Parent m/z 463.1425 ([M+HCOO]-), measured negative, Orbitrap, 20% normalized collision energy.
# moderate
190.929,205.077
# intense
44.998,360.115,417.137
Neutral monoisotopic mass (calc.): 418.1441
Possible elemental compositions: C23H19FN4O3 (+0.4 ppm), C11H19F5N10S (+1.9 ppm), C18H23ClN8S (-2.9 ppm), C14H25ClF2N4O6 (+2.9 ppm); 95 CHNOPSFCl formulas within 5 ppm
Candidate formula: C23H19FN4O3
Candidate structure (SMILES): C#CCNC(=O)c1cccc(-c2noc(C3CC(=O)N(C)C3c3ccc(F)cc3)n2)c1
